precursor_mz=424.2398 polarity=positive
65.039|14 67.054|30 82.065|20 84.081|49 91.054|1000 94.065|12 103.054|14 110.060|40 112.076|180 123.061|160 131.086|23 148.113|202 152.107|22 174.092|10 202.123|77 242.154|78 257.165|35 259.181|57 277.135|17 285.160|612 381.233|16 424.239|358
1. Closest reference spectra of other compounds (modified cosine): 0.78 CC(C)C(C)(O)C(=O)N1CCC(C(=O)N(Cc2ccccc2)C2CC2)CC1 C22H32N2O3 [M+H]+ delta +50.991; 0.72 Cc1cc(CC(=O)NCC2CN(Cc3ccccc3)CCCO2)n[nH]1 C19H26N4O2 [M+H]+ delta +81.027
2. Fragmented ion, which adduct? [M+H]+
3. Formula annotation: C25H30FN3O2
4. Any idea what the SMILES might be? Cc1cccc(F)c1CNC(=O)N1CCC(C(=O)N(Cc2ccccc2)C2CC2)CC1
5. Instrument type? Bruker timsTOF Pro 2
6. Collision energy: stepped 20/40/60 eV
7. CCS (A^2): 199.2
